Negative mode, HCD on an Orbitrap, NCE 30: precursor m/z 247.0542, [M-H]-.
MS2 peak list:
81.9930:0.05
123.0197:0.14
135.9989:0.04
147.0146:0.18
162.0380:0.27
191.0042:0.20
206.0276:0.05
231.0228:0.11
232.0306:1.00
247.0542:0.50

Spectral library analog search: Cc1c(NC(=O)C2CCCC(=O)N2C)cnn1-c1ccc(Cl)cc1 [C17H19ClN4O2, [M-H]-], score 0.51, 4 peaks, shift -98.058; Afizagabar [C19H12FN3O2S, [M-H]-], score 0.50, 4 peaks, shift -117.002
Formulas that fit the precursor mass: C11H14ClFO3 (-0.3 ppm), C9H16ClF3S (+0.6 ppm), C12H12N2O2S (-1.9 ppm), C7H15F2O5P (-4.2 ppm), C14H13ClO2 (+4.3 ppm); 16 CHNOPSFCl formulas within 5 ppm
Which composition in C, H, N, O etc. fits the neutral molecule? C12H12N2O2S
Key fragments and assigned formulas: 232.0306 C11H8N2O2S-, 231.0228 C11H7N2O2S-, 123.0197 C5H3N2O2-
Report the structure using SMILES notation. CSc1ccc(C(=O)c2[nH]c(=O)[nH]c2C)cc1
What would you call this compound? Enoximone
